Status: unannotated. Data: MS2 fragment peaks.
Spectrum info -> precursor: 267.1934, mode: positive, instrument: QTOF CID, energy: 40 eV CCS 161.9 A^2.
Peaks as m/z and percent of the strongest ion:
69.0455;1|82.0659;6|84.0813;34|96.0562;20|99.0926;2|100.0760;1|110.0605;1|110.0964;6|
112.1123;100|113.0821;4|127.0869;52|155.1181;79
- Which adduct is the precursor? [M+H]+
- Give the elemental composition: C12H22N6O
- Annotated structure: C1CC(CNC(=O)NCc2ncn(C)n2)N(CC)C1
